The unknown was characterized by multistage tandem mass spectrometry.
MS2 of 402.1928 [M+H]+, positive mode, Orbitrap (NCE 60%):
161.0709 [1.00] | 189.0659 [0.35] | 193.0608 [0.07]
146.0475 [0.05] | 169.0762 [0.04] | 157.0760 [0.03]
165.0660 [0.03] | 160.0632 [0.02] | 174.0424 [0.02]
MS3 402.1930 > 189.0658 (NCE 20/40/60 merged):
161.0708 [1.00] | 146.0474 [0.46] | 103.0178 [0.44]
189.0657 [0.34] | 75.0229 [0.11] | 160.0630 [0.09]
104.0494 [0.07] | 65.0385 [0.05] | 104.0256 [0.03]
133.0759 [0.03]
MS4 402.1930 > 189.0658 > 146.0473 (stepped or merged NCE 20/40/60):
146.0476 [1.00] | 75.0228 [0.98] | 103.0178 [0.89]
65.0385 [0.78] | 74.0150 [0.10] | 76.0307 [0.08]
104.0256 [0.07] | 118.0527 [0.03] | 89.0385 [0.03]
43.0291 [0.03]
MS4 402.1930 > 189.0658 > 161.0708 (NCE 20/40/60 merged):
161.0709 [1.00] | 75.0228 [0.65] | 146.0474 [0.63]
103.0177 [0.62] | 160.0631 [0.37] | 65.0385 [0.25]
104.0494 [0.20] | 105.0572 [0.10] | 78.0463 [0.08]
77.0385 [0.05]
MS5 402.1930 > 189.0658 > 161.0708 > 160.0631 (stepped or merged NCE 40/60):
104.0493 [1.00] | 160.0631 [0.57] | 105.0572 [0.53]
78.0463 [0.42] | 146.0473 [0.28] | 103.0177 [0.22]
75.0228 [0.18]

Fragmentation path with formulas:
C23H24N5O2+ -(C13H15N3)-> C10H9N2O2+ -(C2H3O)-> C8H6N2O+
C23H24N5O2+ -(C13H15N3)-> C10H9N2O2+ -(CO)-> C9H9N2O+ -(H)-> C9H8N2O+
formula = C23H23N5O2
smiles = Cn1c(=O)c2ccc(C(=O)N3CCC(c4ccc5cccnc5n4)CC3)cc2n1C
